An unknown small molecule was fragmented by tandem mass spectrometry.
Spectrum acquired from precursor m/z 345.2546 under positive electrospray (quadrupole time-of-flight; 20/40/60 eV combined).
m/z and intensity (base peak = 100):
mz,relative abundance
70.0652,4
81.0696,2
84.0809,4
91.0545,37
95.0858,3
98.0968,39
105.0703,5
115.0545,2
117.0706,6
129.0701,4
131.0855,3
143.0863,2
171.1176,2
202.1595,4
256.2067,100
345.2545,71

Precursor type [M+H]+; M(neutral) = 345.2546 - 1.0073 = 344.2473 Da.
The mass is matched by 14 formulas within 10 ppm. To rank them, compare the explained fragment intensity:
C21H32N2O2 +2.7 ppm, 96%
C14H29FN8O +7.2 ppm, 89%
C16H30F2N6 -7.8 ppm, 89%
C11H30F2N8O2 +3.9 ppm, 46%
C21H32N2O2 was retained as the molecular formula: +2.7 ppm, RDBE 7, best fragment agreement.
Can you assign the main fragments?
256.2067 C18H26N+, loss of C3H7NO2
202.1595 C14H20N+, loss of C7H13NO2
129.0701 C10H9+, loss of C11H24N2O2
117.0706 C9H9+, loss of C12H24N2O2
105.0703 C8H9+, loss of C13H24N2O2
98.0968 C6H12N+, loss of C15H21NO2
91.0545 C7H7+, loss of C14H26N2O2; benzyl/tropylium
84.0809 C5H10N+, loss of C16H23NO2; tetrahydropyridinium (piperidine type)
70.0652 C4H8N+, loss of C17H25NO2
So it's CN(CC(=O)O)C1CCN(CC2CCC(c3ccccc3)CC2)CC1, which fits C21H32N2O2.
